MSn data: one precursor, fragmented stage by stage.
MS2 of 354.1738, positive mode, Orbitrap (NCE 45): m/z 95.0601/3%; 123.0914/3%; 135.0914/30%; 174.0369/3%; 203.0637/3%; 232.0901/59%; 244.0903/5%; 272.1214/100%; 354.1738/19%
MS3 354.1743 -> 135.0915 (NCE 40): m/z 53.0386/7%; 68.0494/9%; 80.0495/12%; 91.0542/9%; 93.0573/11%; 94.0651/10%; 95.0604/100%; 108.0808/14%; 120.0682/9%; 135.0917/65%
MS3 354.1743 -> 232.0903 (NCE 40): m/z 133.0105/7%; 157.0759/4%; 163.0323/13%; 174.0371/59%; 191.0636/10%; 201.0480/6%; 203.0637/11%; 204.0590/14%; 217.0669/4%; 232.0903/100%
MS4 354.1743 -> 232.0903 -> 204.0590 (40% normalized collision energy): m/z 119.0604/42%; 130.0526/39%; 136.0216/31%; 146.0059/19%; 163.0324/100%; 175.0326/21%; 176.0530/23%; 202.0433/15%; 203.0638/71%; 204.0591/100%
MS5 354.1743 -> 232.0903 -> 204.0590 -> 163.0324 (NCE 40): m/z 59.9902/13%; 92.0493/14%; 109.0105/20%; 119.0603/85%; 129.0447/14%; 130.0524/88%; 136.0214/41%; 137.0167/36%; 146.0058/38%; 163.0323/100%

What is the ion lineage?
C19H24N5S+ -(C11H13N3S)-> C8H11N2+
C19H24N5S+ -(C7H10N2)-> C12H14N3S+ -(C2H4)-> C10H10N3S+ -(C2H3N)-> C8H7N2S+
In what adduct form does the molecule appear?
[M+H]+
State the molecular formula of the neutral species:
C19H23N5S
Translate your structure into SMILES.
Cc1cnn(CC2CN(c3nc(C)nc4sc5c(c34)CCCC5)C2)c1
